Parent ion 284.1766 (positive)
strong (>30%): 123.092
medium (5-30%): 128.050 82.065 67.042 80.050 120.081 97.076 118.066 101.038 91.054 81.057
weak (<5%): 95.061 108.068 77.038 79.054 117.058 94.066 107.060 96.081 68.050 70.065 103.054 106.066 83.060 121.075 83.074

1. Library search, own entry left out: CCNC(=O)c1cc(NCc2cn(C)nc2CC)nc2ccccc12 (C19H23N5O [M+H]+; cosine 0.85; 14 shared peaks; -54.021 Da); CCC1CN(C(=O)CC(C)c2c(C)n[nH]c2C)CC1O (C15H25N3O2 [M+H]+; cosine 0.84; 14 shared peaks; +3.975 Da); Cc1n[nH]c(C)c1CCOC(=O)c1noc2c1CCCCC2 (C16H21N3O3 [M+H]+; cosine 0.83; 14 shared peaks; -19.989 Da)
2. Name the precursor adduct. [M+H]+
3. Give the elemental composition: C17H21N3O
4. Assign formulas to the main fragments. 128.050 C9H6N+; 123.092 C7H11N2+; 82.065 C5H8N+; 80.050 C5H6N+; 67.042 C4H5N+
5. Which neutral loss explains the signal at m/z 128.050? C8H16N2O
6. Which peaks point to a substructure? 91.054 = benzyl/tropylium
7. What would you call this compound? 1-(2,3-dihydro-1H-indol-1-yl)-3-(3,5-dimethyl-1H-pyrazol-4-yl)butan-1-one
8. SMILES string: Cc1n[nH]c(C)c1C(C)CC(=O)N1CCc2ccccc21
9. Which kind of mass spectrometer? Bruker timsTOF Pro 2
10. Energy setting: 60 eV
11. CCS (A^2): 173.6
